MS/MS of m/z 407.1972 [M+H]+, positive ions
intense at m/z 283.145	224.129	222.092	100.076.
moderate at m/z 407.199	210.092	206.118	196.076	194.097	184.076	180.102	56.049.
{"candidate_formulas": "C24H26N2O4 (+1.6 ppm), C22H28F2N2OS (+2.2 ppm), C27H25F3 (-2.2 ppm), C21H33ClF2OS (-2.3 ppm), C23H31ClO4 (-2.9 ppm); 54 CHNOPSFCl formulas within 5 ppm", "formula": "C24H26N2O4", "fragments": "283.145 C17H19N2O2+; 224.129 C12H18NO3+; 222.092 C15H12NO+; 206.118 C12H16NO2+; 196.076 C13H10NO+; 180.102 C10H14NO2+; 100.076 C5H10NO+; 56.049 C3H6N+", "smiles": "COc1ccccc1OCCNCC(O)COc1cccc2[nH]c3ccccc3c12", "name": "carvedilol", "instrument": "Orbitrap ID-X", "collision_energy": "NCE 30"}
